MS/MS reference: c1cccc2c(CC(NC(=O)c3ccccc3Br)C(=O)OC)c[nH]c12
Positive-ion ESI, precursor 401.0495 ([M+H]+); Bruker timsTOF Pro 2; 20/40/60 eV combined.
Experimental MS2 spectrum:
**Big peaks, over 30%** 182.945	154.949	341.029
**Mid-size peaks, 5 to 30%** 202.088	130.066	160.076	170.061
**Small peaks, up to 5%** 369.024	188.071	142.065	401.050	115.055
